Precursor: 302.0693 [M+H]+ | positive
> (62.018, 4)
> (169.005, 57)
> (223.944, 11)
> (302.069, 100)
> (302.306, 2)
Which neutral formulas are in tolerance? C7H14Cl2FN7O (-0.2 ppm), C15H12ClN3O2 (+0.7 ppm), C10H17F2NO3S2 (+0.8 ppm), C8H12ClN9S (-1.5 ppm), C10H15ClF3N3S (-2.3 ppm); 22 CHNOPSFCl formulas within 5 ppm
Top-ranked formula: C15H12ClN3O2
Fragment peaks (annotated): 169.005 C8H6ClO2+
What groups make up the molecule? amide; methoxy; benzene ring; imidazole; aryl chloride
Identify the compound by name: N-(1H-benzimidazol-2-yl)-5-chloro-2-methoxybenzamide
Give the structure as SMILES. c12ccccc1[nH]c(NC(=O)c1cc(Cl)ccc1OC)n2
MS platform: Orbitrap ID-X
Which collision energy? 20% (normalized)
